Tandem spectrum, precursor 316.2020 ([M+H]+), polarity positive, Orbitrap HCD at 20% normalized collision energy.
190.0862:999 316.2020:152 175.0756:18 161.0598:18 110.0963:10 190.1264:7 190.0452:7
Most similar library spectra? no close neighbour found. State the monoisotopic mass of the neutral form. 315.1947. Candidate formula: C18H25N3O2. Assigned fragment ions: 190.0862 C11H12NO2+. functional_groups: amide, methoxy, primary amine, secondary amine, benzene ring, pyrrolidine. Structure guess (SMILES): COc1ccc(C(=O)N2CC3CCCC3(N)C2)c2c1CNCC2.
